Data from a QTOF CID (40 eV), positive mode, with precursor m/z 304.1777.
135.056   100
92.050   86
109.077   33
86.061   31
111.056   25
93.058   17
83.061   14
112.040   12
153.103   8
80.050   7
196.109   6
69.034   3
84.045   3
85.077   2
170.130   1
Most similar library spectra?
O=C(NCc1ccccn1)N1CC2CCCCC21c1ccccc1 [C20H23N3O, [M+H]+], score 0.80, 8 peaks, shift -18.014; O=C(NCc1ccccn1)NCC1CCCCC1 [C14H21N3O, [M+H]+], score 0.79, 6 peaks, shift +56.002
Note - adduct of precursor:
[M+H]+
Exact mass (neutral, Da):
303.1695
Which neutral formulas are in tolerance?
C15H21N5O2 (+3.0 ppm), C14H26ClN3O2 (-3.1 ppm), C12H22F5N3 (-9.8 ppm); 15 CHNOPSFCl formulas within 10 ppm
Composition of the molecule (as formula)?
C15H21N5O2
Peak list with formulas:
135.056 C7H7N2O+, 111.056 C5H7N2O+, 109.077 C6H9N2+, 92.050 C6H6N+, 86.061 C4H8NO+
List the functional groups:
urea, pyridine
Annotated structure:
CC(C)c1noc(CCCNC(=O)NCc2cccnc2)n1
